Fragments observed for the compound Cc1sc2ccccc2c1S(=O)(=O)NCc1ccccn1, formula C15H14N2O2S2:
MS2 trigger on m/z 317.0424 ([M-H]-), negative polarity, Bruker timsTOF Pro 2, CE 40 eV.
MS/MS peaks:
Tall: 147.0273 [C9H7S-]
Medium: 64.9710 [HO2S-],146.0188 [C9H6S-],149.0425 [C9H9S-],169.0069 [C6H5N2O2S-]
Short: 63.9633 [O2S-]
Ion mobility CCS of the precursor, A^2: 169.8
